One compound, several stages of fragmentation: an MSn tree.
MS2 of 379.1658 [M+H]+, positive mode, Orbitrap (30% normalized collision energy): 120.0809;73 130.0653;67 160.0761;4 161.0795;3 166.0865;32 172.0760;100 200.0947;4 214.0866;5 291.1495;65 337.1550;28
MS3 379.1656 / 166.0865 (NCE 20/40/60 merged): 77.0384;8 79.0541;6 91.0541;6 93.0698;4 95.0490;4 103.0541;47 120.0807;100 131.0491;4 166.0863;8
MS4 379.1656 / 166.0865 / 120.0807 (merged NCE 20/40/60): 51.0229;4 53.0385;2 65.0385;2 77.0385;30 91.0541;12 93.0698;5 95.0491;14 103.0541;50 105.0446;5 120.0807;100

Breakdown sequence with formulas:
C22H23N2O4+, minus C13H11NO2 gives C9H12NO2+, minus CH2O2 gives C8H10N+
Formula: C22H22N2O4
Smiles: CC(=O)c1cn(CCC(=O)NC(Cc2ccccc2)C(=O)O)c2ccccc12
Name: EiM08-13451
